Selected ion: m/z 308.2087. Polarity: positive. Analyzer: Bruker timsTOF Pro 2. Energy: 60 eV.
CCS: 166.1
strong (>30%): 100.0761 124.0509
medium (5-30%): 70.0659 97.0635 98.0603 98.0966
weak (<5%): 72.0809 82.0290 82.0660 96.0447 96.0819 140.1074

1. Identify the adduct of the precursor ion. [M+H]+
2. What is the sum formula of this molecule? C15H25N5O2
3. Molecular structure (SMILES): Cn1nncc1CC(=O)N1CCCC(CN2CCOCC2)C1
